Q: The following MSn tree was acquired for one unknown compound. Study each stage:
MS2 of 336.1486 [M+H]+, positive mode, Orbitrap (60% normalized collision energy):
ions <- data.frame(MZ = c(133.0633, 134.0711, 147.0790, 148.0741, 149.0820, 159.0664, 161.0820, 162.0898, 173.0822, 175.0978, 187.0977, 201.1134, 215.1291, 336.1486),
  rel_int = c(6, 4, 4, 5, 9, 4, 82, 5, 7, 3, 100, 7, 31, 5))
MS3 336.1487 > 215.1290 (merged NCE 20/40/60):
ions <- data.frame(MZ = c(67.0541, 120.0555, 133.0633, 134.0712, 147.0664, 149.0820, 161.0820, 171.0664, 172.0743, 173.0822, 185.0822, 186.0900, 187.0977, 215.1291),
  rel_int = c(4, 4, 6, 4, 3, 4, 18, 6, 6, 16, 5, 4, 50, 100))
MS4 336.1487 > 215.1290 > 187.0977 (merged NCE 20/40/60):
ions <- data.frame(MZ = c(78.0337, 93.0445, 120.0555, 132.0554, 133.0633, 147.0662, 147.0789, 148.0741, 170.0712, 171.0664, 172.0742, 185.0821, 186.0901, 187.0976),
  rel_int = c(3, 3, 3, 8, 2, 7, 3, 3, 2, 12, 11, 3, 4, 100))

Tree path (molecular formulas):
C15H22N5O2S+ -(C3H7NO2S)-> C12H15N4+ -(C2H4)-> C10H11N4+
{"formula": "C15H21N5O2S", "name": "N-(1-{3-methyl-3H-imidazo[4,5-b]pyridin-2-yl}piperidin-3-yl)cyclopropanesulfonamide", "smiles": "Cn1c(N2CCCC(NS(=O)(=O)C3CC3)C2)nc2cccnc21"}
